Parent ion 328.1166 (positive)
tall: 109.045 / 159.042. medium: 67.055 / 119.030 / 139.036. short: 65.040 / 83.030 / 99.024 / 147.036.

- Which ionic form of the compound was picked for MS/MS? [M+H]+
- Which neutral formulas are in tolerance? C11H14FN7O4 (+0.6 ppm), C16H16F3NO3 (+3.3 ppm), C15H18FNO6 (-7.6 ppm); 52 CHNOPSFCl formulas within 10 ppm
- Formula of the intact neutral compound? C16H16F3NO3
- Determine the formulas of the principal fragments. 159.042 C8H6F3+, 119.030 C8H4F+, 67.055 C5H7+
- Annotation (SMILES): FC(F)(F)c1ccc(CN(CC(=O)O)C(=O)C2CC=CC2)cc1
- Give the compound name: 2-[1-(cyclopent-3-en-1-yl)-N-{[4-(trifluoromethyl)phenyl]methyl}formamido]acetic acid
- Instrument: Bruker timsTOF Pro 2
- Collision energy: 60 eV
- CCS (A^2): 172.3
